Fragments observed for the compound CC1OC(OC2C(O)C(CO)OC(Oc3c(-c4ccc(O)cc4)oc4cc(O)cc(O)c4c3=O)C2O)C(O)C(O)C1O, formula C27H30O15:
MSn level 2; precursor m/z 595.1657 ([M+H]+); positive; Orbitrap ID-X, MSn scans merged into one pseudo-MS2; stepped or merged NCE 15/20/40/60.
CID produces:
**s (above 30% of base peak)** 287.0555 [C15H11O6+]
**m (5-30%)** 153.0183 [C7H5O4+] / 449.1086 [C21H21O11+] / 85.0284 [C4H5O2+] / 71.0491 [C4H7O+] / 121.0285 [C7H5O2+] / 129.0546 [C6H9O3+]
**w (below 5%)** 68.9971 [C3HO2+]
